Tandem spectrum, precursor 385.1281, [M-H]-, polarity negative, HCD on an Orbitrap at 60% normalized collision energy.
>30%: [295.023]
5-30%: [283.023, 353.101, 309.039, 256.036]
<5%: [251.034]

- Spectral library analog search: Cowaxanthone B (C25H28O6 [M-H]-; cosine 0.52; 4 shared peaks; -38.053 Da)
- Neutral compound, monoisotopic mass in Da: 386.1366
- Formula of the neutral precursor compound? C21H22O7
- What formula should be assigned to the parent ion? C21H21O7-
- In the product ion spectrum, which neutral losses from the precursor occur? CH4O (methanol) to 353.101
- Library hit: 1,3,6,8-Tetrahydroxy-2-[(1S)-1-methoxyhexyl]anthracene-9,10-dione
- Resolved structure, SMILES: CCCCCC(OC)c1c(O)cc2c(c1O)C(=O)c1c(O)cc(O)cc1C2=O
- Typical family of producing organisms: Trichocomaceae
